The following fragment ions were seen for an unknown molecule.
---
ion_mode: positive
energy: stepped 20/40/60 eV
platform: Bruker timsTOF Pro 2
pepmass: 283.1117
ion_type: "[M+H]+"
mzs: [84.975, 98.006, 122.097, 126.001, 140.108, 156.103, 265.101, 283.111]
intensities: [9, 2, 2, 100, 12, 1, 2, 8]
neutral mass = 282.1038
precursor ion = C13H19N2O3S+
fragments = 140.108 C8H14NO+, 126.001 C5H4NOS+
formula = C13H18N2O3S
rdbe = 6
groups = carboxylic acid; amide; piperidine
smiles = Cc1nscc1C(=O)N1CCCCC1CCC(=O)O
name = 3-[1-(3-methyl-1,2-thiazole-4-carbonyl)piperidin-2-yl]propanoic acid
